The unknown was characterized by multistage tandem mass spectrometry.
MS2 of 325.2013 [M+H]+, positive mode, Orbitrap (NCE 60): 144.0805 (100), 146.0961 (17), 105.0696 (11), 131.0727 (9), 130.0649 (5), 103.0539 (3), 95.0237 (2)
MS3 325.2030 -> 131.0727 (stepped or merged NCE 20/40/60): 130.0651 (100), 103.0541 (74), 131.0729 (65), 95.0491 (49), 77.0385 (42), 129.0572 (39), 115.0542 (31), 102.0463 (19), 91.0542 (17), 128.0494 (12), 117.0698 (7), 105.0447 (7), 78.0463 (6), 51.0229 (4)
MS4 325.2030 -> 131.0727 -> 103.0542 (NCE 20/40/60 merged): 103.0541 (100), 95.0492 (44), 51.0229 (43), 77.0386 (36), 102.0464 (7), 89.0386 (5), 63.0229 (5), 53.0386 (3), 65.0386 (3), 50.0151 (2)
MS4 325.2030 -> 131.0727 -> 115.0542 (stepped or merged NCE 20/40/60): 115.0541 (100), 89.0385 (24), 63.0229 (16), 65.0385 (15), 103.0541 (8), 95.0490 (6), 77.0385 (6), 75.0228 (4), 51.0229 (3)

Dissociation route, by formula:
C19H25N4O+ -(C10H16N3O)-> C9H9N+ -(CH2N)-> C8H7+
C19H25N4O+ -(C10H16N3O)-> C9H9N+ -(H2N)-> C9H7+
- Which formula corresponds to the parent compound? C19H24N4O
- Putative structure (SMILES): n1ccc(C(=O)NC2CN(C)Cc3ccccc32)n1C1CCCC1
